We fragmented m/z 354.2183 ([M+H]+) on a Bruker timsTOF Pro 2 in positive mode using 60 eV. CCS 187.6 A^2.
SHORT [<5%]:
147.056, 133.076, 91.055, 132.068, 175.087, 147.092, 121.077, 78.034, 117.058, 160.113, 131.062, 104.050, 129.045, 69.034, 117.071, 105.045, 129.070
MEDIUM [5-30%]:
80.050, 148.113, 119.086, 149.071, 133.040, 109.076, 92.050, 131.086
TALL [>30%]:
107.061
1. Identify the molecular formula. C21H27N3O2
2. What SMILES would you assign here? COC(C)CC(=O)Nc1ncccc1CN1CCc2ccccc2CC1
